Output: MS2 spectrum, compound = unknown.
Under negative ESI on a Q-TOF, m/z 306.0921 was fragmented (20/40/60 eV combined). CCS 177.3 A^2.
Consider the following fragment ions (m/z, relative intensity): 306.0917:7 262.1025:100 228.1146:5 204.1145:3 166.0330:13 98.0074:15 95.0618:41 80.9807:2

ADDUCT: [M-H]-
FORMULA: C14H17N3O3S
SMILES: Cc1cc(C)n(C(C)CC(=O)Nc2cc(C(=O)O)cs2)n1
